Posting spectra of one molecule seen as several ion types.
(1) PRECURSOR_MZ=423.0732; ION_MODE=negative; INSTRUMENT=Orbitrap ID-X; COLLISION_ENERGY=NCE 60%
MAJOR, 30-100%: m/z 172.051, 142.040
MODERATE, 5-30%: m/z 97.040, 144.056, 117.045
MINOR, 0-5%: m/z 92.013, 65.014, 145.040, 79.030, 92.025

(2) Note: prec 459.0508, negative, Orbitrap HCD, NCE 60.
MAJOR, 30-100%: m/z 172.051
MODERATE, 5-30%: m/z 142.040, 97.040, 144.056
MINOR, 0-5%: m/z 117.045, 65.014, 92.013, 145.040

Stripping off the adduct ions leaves 424.0805 from 423.0732 as [M-H]-; 424.0814 from 459.0508 as [M+Cl]-.
Deduce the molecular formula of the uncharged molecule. C18H15F3N4O3S. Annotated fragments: from the [M-H]- precursor, 172.051 C9H6N3O-; 144.056 C8H6N3-; 142.040 C8H4N3-; 117.045 C7H5N2-. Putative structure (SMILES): C(CNS(=O)(=O)c1ccc(C(F)(F)F)cc1)n1ccn2nc(-c3ccco3)cc12.
